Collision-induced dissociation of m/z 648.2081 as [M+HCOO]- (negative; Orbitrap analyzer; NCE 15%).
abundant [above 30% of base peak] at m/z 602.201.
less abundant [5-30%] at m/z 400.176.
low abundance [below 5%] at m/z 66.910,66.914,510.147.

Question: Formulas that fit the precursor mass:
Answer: C32H28F3N5O4 (+0.9 ppm), C20H31F5N9O5P (-1.2 ppm), C24H38ClF3N3O7P (+1.8 ppm), C23H40Cl2F5N3O3S (+1.9 ppm), C27H37ClF2N3O6P (+3.7 ppm); 330 CHNOPSFCl formulas within 5 ppm
Question: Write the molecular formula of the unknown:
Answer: C32H28F3N5O4
Question: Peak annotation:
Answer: 602.201 C32H27F3N5O4-
Question: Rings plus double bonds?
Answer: 20
Question: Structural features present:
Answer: amide; benzene ring; pyridine; pyrimidine; trifluoromethyl
Question: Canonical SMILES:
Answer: CCOc1ccc(-n2c(C(C)N(Cc3cccnc3)C(=O)Cc3ccc(OC(F)(F)F)cc3)nc3ncccc3c2=O)cc1
